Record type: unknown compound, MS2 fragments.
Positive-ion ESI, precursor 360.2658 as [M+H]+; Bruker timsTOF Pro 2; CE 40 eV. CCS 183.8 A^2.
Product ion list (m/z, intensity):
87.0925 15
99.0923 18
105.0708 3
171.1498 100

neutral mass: 359.2573
precursor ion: C21H34N3O2+
fragments: 171.1498 C9H19N2O+, 99.0923 C5H11N2+, 87.0925 C4H11N2+
formula: C21H33N3O2
rdbe: 7
groups: tertiary amine, urea, benzene ring, piperazine
smiles: Cc1ccccc1C(C)(C)CNC(=O)N1CCN(C2CCOCC2)CC1
